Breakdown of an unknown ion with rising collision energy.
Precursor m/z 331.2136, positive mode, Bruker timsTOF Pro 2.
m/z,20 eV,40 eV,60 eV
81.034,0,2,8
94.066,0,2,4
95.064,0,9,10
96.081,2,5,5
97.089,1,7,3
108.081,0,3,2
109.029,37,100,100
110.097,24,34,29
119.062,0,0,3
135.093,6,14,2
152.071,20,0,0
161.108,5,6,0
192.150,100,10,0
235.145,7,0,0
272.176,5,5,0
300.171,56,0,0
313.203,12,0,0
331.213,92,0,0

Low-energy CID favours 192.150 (C11H18N3+), whereas high-energy CID favours 109.029 (C6H5O2+).
ADDUCT: [M+H]+
FRAGMENTS: 313.203 C18H25N4O+, 300.171 C17H22N3O2+, 192.150 C11H18N3+, 152.071 C8H10NO2+, 135.093 C8H11N2+, 110.097 C7H12N+, 109.029 C6H5O2+
FORMULA: C18H26N4O2
NAME: N,5-dimethyl-N-{[(2R,3S)-1-methyl-2-(1-methyl-1H-pyrazol-5-yl)piperidin-3-yl]methyl}furan-3-carboxamide
SMILES: CN1CCCC(CN(C)C(=O)c2coc(C)c2)C1c1ccnn1C
